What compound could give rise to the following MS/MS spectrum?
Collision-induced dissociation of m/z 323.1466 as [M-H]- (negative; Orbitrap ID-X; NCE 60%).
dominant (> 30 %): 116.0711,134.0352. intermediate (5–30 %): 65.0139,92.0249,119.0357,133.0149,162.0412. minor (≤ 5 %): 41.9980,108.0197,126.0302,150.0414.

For [M-H]- the neutral molecule weighs 323.1466 + 1.0073 = 324.1539.
Got 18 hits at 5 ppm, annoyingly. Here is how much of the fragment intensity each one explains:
C13H28N2O3S2 -0.8 ppm, 60%
C12H24N2O8 +1.9 ppm, 49%
C13H20N6O4 -2.2 ppm, 100%
C12H23F2N4O2P +3.7 ppm, 68%
C13H20N6O4 was retained as the molecular formula: -2.2 ppm, RDBE 7, best fragment agreement.
Working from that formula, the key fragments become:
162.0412 C6H4N5O-, loss of C7H15NO3
134.0352 C6H4N3O-, loss of C7H15N3O3
133.0149 C5HN4O-, loss of C8H18N2O3
119.0357 C5H3N4-, loss of C8H16N2O4
116.0711 C5H10NO2-, loss of C8H9N5O2
Which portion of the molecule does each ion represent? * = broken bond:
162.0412 *Cn1cnc2c(=O)nc(N)[nH]c21
133.0149 *c1nc(=O)c2ncn(*)c2[nH]1
116.0711 *OC(=O)C(N)C(C)C
Compound: Valacyclovir. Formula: C13H20N6O4. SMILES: C(=O)(OCCOCn1cnc2c(=O)nc(N)[nH]c21)C(N)C(C)C.
Chemical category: Amino acids, peptides, and analogues
